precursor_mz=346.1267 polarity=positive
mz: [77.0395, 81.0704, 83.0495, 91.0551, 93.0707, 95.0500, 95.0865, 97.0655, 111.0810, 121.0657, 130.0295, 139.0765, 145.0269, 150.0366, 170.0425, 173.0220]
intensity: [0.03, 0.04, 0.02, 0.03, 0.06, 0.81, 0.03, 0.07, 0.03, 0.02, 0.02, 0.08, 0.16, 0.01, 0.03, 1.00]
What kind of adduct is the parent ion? [M+H]+
From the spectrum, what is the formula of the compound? C16H18F3NO4
Label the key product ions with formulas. 173.0220 C8H4F3O+; 145.0269 C7H4F3+; 97.0655 C6H9O+
What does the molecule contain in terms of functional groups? carboxylic acid, amide, benzene ring, trifluoromethyl
Molecular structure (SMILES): FC(F)(F)c1ccccc1C(=O)NCC(C(=O)O)C1CCOCC1
Instrument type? Bruker timsTOF Pro 2
Collision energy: 40 eV
Collision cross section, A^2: 171.8
